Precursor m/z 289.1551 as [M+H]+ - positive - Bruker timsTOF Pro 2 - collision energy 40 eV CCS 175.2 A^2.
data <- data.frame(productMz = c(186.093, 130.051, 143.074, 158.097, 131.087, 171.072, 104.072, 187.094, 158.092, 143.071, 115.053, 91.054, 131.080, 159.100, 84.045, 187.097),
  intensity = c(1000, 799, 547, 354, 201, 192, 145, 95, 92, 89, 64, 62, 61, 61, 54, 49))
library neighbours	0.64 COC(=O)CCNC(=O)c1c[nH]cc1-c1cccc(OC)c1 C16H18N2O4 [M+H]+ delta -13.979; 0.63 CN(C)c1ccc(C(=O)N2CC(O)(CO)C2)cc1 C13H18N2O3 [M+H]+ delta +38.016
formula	C16H20N2O3
fragments	186.093 C12H12NO+; 158.097 C11H12N+; 143.074 C10H9N+; 130.051 C5H8NO3+; 104.072 C4H10NO2+; 91.054 C7H7+; 84.045 C4H6NO+
smiles	CC(C)c1ccc2cc(C(=O)N3CC(O)C(O)C3)[nH]c2c1
name	(3R,4R)-1-[6-(propan-2-yl)-1H-indole-2-carbonyl]pyrrolidine-3,4-diol
